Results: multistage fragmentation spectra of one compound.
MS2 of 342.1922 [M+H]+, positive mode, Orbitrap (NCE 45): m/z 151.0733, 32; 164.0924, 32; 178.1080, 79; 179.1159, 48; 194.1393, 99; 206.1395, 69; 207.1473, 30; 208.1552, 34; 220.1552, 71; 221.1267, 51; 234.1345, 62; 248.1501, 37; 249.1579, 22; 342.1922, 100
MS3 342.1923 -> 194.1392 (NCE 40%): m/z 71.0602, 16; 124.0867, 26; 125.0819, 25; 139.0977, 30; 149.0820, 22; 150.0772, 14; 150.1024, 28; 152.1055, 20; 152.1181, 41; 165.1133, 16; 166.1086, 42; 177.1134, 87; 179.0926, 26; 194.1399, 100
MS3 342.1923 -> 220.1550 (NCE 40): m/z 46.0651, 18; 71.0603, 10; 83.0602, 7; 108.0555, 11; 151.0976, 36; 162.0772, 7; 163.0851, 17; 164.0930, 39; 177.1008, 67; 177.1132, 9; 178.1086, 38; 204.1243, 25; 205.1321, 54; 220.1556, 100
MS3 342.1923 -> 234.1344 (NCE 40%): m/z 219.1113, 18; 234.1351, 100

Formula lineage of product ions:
C18H24N5O2+ -(C9H8O2)-> C9H16N5+
C18H24N5O2+ -(C7H6O2)-> C11H18N5+
C18H24N5O2+ -(C7H8O)-> C11H16N5O+
1. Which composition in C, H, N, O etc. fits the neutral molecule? C18H23N5O2
2. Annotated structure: N1(c2ncc(NC(=O)COc3ccccc3)c(N(C)C)n2)CCCC1
